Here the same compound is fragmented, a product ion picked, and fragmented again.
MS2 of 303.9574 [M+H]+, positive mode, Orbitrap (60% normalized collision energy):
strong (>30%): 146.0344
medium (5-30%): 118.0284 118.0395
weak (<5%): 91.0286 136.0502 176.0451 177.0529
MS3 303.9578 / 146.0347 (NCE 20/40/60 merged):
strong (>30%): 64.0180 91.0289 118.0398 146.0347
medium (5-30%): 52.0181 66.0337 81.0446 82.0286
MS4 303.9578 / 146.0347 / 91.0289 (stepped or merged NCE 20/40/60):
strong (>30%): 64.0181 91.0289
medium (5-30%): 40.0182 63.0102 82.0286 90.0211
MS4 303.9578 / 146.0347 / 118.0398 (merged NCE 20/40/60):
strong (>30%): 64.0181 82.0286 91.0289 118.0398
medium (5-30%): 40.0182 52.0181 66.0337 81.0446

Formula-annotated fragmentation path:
C8H7IN3O2+, minus CH3IO gives C7H4N3O+, minus C2HNO gives C5H3N2+
C8H7IN3O2+, minus CH3IO gives C7H4N3O+, minus CO gives C6H4N3+
Determine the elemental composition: C8H6IN3O2
Please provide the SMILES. COC(=O)c1cnc2n[nH]c(I)c2c1
What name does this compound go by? METHYL 3-IODO-1H-PYRAZOLO[3,4-B]PYRIDINE-5-CARBOXYLATE
